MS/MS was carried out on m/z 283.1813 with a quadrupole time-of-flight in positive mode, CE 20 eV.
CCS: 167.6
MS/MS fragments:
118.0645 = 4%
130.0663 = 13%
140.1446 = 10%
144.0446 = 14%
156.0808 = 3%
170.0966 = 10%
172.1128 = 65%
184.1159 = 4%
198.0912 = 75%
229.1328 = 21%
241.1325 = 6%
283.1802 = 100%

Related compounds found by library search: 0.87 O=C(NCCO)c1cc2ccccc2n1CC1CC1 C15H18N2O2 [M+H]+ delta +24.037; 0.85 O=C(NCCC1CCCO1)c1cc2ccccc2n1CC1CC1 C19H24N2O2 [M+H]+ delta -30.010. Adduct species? [M+H-H2O]+. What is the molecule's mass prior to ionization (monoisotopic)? 300.1838. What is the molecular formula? C18H24N2O2. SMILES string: CCC(O)CCNC(=O)c1cc2ccccc2n1CC1CC1.
